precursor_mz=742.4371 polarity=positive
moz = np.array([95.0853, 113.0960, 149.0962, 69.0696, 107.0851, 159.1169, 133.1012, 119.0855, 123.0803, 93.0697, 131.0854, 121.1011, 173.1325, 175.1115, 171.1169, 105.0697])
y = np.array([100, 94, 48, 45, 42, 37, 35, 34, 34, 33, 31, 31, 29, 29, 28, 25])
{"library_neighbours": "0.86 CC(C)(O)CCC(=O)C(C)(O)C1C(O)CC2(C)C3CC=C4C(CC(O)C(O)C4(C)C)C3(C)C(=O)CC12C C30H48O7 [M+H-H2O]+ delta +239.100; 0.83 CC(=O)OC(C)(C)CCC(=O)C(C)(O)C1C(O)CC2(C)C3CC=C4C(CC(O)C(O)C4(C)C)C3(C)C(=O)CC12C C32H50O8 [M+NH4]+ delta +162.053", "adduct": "[M+NH4]+", "formula": "C38H60O13", "fragments": "149.0962 C10H13O+, 113.0960 C7H13O+, 95.0853 C7H11+", "diagnostic_ions": "69.0696 = prenyl cation", "class": "Lipids and lipid-like molecules > Steroids and steroid derivatives > Steroidal glycosides", "smiles": "CC(=O)OC(C)(C)CCC(=O)C(C)(O)C1C(O)CC2(C)C3CC=C4C(CC(O)C(OC5OC(CO)C(O)C(O)C5O)C4(C)C)C3(C)C(=O)CC12C", "instrument": "Orbitrap ID-X", "collision_energy": "60% (normalized)"}
